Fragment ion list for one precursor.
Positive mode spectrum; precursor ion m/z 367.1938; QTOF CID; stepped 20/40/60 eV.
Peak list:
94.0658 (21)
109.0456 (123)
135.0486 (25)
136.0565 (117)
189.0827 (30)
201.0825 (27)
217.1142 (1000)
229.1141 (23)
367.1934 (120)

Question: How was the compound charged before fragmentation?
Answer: [M+H]+
Question: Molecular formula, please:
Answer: C21H23FN4O
Question: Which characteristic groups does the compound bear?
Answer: amide; nitrile; benzene ring; imidazole; aryl fluoride
Question: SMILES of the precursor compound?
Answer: C(#N)C1(C(=O)N2CC(C)(C)C2c2nccn2-c2ccc(F)cc2)CC(C)C1
